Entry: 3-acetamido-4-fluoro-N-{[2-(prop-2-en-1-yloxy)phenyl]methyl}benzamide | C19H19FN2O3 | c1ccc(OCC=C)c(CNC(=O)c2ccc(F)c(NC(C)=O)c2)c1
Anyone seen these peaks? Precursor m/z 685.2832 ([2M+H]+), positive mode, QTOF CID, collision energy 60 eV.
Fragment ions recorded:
mass/charge	69.0340	91.0543	107.0502	119.0855	129.0710	147.0798	180.0451
abundance	0.10	1.00	0.09	0.06	0.10	0.98	0.75
CCS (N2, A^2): 249.4
